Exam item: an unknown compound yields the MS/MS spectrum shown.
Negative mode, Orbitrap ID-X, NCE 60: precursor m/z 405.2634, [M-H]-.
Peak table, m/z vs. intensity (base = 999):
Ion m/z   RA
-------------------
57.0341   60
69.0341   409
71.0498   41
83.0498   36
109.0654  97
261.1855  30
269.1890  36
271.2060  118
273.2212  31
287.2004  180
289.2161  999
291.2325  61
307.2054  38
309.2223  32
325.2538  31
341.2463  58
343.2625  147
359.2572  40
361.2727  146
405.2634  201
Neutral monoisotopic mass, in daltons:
406.2719
Annotated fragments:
361.2727 C23H37O3-; 343.2625 C23H35O2-; 291.2325 C19H31O2-; 289.2161 C19H29O2-; 287.2004 C19H27O2-; 271.2060 C19H27O-; 109.0654 C7H9O-; 69.0341 C4H5O-
Composition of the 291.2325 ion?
C19H31O2-
State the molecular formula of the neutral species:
C24H38O5
Which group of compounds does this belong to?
Steroids and steroid derivatives / Bile acids, alcohols and derivatives
NPClassifier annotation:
Terpenoids / Steroids / Cholane steroids
Name:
7 alpha,12alpha-Dihydroxy-3-ketocholanic acid
Structure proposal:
CC(CCC(=O)O)C1CCC2C3C(O)CC4CC(=O)CCC4(C)C3CC(O)C12C
Source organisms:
Pimelobacter simplex
